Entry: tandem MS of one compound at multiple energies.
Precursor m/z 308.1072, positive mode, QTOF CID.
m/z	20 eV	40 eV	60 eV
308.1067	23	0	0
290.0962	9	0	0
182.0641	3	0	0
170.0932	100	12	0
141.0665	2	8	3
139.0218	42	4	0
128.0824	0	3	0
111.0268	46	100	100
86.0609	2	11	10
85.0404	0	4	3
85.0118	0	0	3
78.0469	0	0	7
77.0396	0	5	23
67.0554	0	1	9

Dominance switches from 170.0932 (C7H12N3O2+) to 111.0268 (C6H7S+) across the collision energy range.
Q: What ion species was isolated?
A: [M+H]+
Q: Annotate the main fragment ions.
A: 170.0932 C7H12N3O2+; 139.0218 C7H7OS+; 111.0268 C6H7S+; 86.0609 C4H8NO+
Q: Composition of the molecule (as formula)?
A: C14H17N3O3S
Q: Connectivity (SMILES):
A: Cc1nnc(C2CN(C(=O)C(C)c3cccs3)CCO2)o1
Q: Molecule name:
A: 1-[2-(5-methyl-1,3,4-oxadiazol-2-yl)morpholin-4-yl]-2-(thiophen-2-yl)propan-1-one
